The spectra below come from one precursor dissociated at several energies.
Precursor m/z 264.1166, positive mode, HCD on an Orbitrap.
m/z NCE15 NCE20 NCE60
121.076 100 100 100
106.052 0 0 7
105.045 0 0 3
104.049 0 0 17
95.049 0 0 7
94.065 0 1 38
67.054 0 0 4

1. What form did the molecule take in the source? [M]+
2. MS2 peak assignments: 121.076 C7H9N2+, 104.049 C7H6N+, 94.065 C6H8N+
3. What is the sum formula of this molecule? C13H18N3OS+
4. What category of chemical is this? Organoheterocyclic compounds > Pyridines and derivatives > Aminopyridines and derivatives
5. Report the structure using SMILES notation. Cc1ccc(C[n+]2csc(CCO)c2C)c(N)n1
